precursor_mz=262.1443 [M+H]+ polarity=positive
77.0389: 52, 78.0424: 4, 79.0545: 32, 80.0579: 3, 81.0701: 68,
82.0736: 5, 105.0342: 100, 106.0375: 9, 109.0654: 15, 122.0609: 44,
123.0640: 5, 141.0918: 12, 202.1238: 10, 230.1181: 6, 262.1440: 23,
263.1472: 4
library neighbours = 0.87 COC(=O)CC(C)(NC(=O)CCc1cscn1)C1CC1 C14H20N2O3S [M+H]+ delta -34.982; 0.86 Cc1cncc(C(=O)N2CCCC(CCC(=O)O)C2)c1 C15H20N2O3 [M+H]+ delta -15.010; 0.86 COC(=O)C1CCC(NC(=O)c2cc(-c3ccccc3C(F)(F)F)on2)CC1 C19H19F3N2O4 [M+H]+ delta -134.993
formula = C15H19NO3
precursor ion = C15H20NO3+
diagnostic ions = 105.0342 = benzoyl; 77.0389 = phenyl
groups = ester; amide; methoxy; benzene ring
smiles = C1(NC(=O)c2ccccc2)CCC(C(=O)OC)CC1
instrument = Bruker timsTOF Pro 2
collision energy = stepped 20/40/60 eV
ccs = 166.3
